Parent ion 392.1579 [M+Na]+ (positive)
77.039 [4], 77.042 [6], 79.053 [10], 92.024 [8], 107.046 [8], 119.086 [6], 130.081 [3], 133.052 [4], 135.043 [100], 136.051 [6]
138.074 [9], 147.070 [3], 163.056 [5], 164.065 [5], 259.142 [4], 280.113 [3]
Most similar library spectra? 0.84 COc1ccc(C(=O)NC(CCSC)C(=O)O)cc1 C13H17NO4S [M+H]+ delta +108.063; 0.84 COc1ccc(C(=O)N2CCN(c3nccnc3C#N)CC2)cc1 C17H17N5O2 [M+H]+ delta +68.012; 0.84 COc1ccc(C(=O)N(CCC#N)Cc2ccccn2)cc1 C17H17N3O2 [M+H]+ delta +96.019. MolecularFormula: C20H23N3O4. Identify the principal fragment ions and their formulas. 259.142 C13H20N2NaO2+, 136.051 C6H6N3O+, 135.043 C8H7O2+, 79.053 C6H7+, 77.039 C6H5+. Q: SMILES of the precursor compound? C(C(=O)Nc1ccc2c(c1)OCCO2)N(CC)CC(=O)Nc1ccccc1. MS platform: Bruker timsTOF Pro 2. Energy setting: 60 eV. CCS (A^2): 204.3.
